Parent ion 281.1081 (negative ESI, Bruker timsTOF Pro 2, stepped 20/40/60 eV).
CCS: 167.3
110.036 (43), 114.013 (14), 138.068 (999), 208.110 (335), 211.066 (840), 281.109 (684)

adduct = [M-H]-
candidate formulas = C12H18N4O2S (+1.2 ppm), C9H16F6N2O (-4.6 ppm), C11H22O6S (+5.9 ppm), C19H19Cl (-7.6 ppm), C12H15FN4O3 (+9.1 ppm); 26 CHNOPSFCl formulas within 10 ppm
formula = C12H18N4O2S
groups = amide; pyrrolidine
smiles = CCCC(=O)N1CCCC1C(=O)Nc1nc(C)ns1
